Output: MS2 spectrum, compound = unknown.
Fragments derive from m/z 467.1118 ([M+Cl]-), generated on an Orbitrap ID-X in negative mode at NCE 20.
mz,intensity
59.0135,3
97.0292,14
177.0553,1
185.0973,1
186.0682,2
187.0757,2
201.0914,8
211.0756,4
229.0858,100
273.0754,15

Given [M+Cl]-, one obtains M = 467.1118 - 34.9694 = 432.1424 Da.
Accurate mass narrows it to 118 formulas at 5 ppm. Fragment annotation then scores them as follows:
C17H21N8O4P +0.1 ppm, 100%
C18H21ClN8O3 -0.3 ppm, 100%
C22H24O9 +0.8 ppm, 100%
C23H28O4S2 -1.2 ppm, 100%
Tied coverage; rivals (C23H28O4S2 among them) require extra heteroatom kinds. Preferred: C22H24O9, +0.8 ppm, RDBE 11.
Going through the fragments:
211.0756 C14H11O2-, loss of C8H13ClO7
201.0914 C13H13O2-, loss of C9H11ClO7
97.0292 C5H5O2-, loss of C17H19ClO7
Any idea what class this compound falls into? Terpene lactones
Best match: C=C1C(=O)OC2C1C(OC(=O)C(=CC)COC(C)=O)C(O)C(C)=C1C(=O)C3OC3(C)C12 [C22H24O9]
